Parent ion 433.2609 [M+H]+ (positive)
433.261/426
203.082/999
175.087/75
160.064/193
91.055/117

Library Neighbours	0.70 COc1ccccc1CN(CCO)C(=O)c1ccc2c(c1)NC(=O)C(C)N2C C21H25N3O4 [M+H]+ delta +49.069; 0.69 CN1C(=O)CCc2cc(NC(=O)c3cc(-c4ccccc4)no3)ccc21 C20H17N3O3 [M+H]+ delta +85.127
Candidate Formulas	C25H37ClN2O2 (-1.7 ppm), C26H32N4O2 (+2.5 ppm), C18H37ClN8S (-3.3 ppm); 87 CHNOPSFCl formulas within 10 ppm
Formula	C26H32N4O2
Fragments	203.082 C11H11N2O2+, 175.087 C10H11N2O+, 160.064 C9H8N2O+, 91.055 C7H7+
Smiles	CC1C(=O)Nc2cc(C(=O)N3CCC4(CCN(Cc5ccccc5)C4)CC3)ccc2N1C
Instrument	Bruker timsTOF Pro 2
Collision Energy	20/40/60 eV combined
Ccs	218.2
